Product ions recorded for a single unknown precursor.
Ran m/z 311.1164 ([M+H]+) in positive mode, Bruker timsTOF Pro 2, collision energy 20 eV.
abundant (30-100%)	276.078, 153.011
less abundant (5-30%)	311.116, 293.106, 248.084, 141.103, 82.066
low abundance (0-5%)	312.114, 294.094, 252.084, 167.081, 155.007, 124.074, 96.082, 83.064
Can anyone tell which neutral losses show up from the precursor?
H2O (water) to 293.106
MolecularFormula:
C15H19ClN2O3
Enter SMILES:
Cc1cc(Cl)ccc1C(=O)N1CCCC(O)(CC(N)=O)C1
